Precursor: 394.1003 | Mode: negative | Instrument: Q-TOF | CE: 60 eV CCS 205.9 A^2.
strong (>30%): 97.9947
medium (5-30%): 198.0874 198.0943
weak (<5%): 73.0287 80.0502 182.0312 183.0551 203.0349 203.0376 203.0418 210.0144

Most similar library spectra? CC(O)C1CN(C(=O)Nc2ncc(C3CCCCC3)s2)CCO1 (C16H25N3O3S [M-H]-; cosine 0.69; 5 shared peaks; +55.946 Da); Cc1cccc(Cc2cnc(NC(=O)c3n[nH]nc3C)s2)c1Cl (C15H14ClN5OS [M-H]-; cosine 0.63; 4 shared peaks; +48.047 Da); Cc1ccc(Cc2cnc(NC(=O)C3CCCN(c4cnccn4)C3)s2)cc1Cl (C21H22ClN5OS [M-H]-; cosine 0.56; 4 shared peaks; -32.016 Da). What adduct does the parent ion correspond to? [M-H]-. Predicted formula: C18H22ClN3O3S. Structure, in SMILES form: COCC1CN(C(=O)Nc2ncc(Cc3ccc(C)c(Cl)c3)s2)CCO1.
